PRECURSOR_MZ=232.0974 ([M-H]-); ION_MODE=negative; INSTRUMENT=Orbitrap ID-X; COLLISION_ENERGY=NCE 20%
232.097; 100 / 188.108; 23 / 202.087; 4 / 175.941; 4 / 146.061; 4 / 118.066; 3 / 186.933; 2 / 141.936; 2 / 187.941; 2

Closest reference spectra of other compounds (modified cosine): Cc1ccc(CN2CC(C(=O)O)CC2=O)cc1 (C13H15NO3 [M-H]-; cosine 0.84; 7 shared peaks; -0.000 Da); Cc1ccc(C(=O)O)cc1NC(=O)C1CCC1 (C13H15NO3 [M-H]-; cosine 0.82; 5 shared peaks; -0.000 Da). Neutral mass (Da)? 233.1052. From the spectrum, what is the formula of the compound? C13H15NO3. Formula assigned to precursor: C13H14NO3-. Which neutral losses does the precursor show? CH2O (formaldehyde) to 202.087, CO2 (carbon dioxide) to 188.108. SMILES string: CC(c1ccccc1)N1CC(C(=O)O)CC1=O.
